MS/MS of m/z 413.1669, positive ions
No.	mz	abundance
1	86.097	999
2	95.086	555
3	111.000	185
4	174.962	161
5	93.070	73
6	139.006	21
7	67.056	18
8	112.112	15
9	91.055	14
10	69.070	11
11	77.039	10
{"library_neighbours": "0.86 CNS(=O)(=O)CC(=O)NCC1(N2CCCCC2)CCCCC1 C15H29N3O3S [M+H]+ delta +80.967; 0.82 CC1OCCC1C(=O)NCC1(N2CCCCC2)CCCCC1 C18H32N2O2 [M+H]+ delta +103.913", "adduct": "[M+H]+", "neutral_mass": "412.1587", "candidate_formulas": "C20H29ClN2O3S (+2.1 ppm), C12H24F4N4O7 (+3.7 ppm), C20H29ClF4S (-4.5 ppm), C15H27ClF2N6OS (-6.7 ppm); 153 CHNOPSFCl formulas within 10 ppm", "formula": "C20H29ClN2O3S", "fragments": "174.962 C6H4ClO2S+; 111.000 C6H4Cl+; 95.086 C7H11+; 93.070 C7H9+; 86.097 C5H12N+", "smiles": "O=C(CS(=O)(=O)c1ccc(Cl)cc1)NCC1(N2CCCCC2)CCCCC1", "name": "2-(4-chlorobenzenesulfonyl)-N-{[1-(piperidin-1-yl)cyclohexyl]methyl}acetamide", "instrument": "Bruker timsTOF Pro 2", "collision_energy": "60 eV", "ccs": "192.3"}
